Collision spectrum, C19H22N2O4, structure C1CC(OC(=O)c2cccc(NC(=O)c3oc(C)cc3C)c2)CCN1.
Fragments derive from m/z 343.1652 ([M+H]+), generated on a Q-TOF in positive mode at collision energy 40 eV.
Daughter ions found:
84.0815 100 C5H10N+
123.0447 77 C7H7O2+
172.0763 8 C11H10NO+
199.0632 16 C12H9NO2+
200.0706 36 C12H10NO2+
214.0868 10 C13H12NO2+
242.0816 90 C14H12NO3+
260.0924 13 C14H14NO4+
